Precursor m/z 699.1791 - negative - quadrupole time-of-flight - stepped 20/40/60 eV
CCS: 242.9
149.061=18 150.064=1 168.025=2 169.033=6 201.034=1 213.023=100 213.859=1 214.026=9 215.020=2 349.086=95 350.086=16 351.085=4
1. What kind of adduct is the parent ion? [2M-H]-
2. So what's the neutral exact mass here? 350.0936
3. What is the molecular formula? C16H18N2O5S
4. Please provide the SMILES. c1(C)noc(C2CC2)c1NS(=O)(=O)c1cc(C(=O)O)c(C)cc1C
